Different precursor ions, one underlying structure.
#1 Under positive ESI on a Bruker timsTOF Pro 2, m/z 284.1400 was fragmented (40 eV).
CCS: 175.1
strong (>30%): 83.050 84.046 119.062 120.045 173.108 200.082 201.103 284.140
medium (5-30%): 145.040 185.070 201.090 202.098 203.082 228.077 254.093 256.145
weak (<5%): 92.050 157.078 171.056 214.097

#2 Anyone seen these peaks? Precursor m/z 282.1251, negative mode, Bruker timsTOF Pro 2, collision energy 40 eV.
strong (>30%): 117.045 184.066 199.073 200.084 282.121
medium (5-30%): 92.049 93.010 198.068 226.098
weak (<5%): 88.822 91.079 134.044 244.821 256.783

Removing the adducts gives 283.1327 from 284.1400 as [M+H]+, 283.1324 from 282.1251 as [M-H]-.
FORMULA: C16H17N3O2
FRAGMENTS: from the [M-H]- precursor, 226.098 C13H12N3O-; 198.068 C11H8N3O-; 93.010 C4HN2O-; 92.049 C6H6N-
SMILES: O=c1cc(C)nc(-c2ccc(NC(=O)C3(C)CC3)cc2)[nH]1
NAME: 1-methyl-N-[4-(4-methyl-6-oxo-1,6-dihydropyrimidin-2-yl)phenyl]cyclopropane-1-carboxamide
